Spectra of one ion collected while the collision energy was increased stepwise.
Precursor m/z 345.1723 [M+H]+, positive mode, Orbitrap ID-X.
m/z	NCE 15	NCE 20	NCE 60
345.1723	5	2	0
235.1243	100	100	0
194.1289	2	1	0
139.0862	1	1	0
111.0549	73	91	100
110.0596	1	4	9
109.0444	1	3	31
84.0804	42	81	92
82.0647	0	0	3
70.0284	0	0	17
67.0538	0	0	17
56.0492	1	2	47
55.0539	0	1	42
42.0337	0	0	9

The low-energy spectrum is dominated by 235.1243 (C13H16FN2O+), the high-energy spectrum by 111.0549 (C5H7N2O+).
fragments	235.1243 C13H16FN2O+, 111.0549 C5H7N2O+, 109.0444 C7H6F+, 84.0804 C5H10N+, 70.0284 C3H4NO+, 67.0538 C5H7+, 56.0492 C3H6N+, 55.0539 C4H7+
formula	C18H21FN4O2
smiles	Cc1nccc(OC2CCN(C(=O)NCc3ccc(F)cc3)CC2)n1
